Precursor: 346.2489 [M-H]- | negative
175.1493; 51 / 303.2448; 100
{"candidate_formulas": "C15H34ClN7 (-0.7 ppm), C13H30FN9O (+1.3 ppm), C20H33N3O2 (-3.2 ppm), C16H29N9 (+4.6 ppm), C13H33N9S (-5.1 ppm); 10 CHNOPSFCl formulas within 10 ppm", "formula": "C20H33N3O2", "smiles": "Cc1cc(C(C)(C)C)cc(C)c1CCNC(=O)C(NC(N)=O)C(C)C", "instrument": "Bruker timsTOF Pro 2", "collision_energy": "stepped 20/40/60 eV", "ccs": "200.7"}
